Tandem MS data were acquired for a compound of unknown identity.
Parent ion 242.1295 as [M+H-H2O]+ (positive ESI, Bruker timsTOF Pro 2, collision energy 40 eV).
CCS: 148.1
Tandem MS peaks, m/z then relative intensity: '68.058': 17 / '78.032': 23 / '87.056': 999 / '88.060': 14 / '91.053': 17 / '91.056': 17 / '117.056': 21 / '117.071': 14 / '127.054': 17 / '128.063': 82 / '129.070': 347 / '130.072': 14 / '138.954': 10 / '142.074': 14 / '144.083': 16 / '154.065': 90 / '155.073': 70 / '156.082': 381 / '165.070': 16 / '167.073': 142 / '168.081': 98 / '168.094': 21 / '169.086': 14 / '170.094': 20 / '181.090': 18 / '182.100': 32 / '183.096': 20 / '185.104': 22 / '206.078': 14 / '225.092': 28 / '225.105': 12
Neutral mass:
259.1321
Deduce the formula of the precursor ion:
C14H16N3O+
Key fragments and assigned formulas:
87.056 C3H7N2O+
m/z 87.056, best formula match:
C3H7N2O+
To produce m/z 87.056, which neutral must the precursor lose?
C11H9N
Elemental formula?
C14H17N3O2
RDBE:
8
Functional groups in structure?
aniline nitrogen; urea; benzene ring; furan
Chemical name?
3-[(furan-2-yl)methyl]-1-[2-(phenylamino)ethyl]urea
Any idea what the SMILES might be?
O=C(NCCNc1ccccc1)NCc1ccco1
